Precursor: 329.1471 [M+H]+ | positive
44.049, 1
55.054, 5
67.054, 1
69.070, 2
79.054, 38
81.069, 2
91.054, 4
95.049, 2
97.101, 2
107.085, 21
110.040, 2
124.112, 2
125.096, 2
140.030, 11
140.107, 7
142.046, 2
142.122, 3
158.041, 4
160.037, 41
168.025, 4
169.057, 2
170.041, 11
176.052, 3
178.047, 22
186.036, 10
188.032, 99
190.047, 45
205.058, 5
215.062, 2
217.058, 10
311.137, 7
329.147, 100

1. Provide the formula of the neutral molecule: C16H19F3N2O2
2. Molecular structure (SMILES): Cc1nc(C(F)(F)F)ccc1C(=O)N1CCC(O)C12CCCC2
3. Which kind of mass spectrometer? Orbitrap ID-X
4. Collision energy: stepped or merged NCE 20/45/60
